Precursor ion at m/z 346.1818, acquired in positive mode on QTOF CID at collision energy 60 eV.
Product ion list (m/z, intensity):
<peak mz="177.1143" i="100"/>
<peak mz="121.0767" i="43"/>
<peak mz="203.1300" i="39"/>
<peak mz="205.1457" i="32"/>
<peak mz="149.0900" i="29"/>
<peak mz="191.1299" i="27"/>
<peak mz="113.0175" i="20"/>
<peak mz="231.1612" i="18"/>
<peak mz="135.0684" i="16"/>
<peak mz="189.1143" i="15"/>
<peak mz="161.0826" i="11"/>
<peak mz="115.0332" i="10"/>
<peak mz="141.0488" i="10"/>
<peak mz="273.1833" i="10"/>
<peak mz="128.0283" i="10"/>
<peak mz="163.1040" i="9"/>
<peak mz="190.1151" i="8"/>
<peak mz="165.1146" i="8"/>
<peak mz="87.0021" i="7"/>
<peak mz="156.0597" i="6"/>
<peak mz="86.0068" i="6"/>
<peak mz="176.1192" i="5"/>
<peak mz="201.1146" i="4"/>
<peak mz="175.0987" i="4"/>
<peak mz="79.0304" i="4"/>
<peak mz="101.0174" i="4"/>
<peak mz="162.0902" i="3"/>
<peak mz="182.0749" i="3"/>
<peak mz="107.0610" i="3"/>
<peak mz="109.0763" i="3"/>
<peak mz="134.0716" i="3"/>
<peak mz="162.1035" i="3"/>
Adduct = [M+H]+
Neutral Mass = 345.1736
Precursor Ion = C16H24N7S+
Formula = C16H23N7S
Rdbe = 9
Groups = pyrrolidine; pyrimidine
Smiles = C1CN(c2cc(N3CCCC3)ncn2)CCN(c2nc(C)ns2)C1
